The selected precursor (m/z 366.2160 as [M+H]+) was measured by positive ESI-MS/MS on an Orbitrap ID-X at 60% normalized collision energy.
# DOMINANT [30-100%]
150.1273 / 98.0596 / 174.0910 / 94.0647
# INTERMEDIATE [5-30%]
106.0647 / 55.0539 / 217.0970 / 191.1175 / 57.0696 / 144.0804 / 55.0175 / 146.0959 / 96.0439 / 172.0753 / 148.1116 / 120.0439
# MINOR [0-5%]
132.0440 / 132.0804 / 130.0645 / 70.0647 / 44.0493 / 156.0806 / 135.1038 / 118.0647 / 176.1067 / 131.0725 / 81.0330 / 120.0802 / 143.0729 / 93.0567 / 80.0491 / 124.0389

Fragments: 217.0970 C12H13N2O2+, 191.1175 C11H15N2O+, 174.0910 C11H12NO+, 150.1273 C10H16N+, 106.0647 C7H8N+, 98.0596 C5H8NO+, 94.0647 C6H8N+, 55.0539 C4H7+
Formula: C22H27N3O2
Smiles: CC(C)(C)c1ccc(NC(=O)NCC2CC(=O)N(c3ccccc3)C2)cc1
